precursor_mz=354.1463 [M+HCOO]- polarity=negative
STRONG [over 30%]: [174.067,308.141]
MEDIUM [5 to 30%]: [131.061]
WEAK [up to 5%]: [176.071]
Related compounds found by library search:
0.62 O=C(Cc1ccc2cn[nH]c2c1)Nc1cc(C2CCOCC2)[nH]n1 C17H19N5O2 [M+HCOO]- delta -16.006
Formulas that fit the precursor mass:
C18H19N3O2 (+1.2 ppm), C11H24N3O5P (+8.9 ppm), C16H18F3N3 (+9.1 ppm), C15H23N3O2S (-9.7 ppm); 27 CHNOPSFCl formulas within 10 ppm
What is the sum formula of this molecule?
C18H19N3O2
What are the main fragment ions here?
308.141 C18H18N3O2-, 176.071 C10H10NO2-, 174.067 C9H8N3O-, 131.061 C8H7N2-
Please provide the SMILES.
N#Cc1cccc(CNC(=O)NC(CO)Cc2ccccc2)c1
Instrument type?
Bruker timsTOF Pro 2
Collision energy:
20/40/60 eV combined
CCS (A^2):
189.6
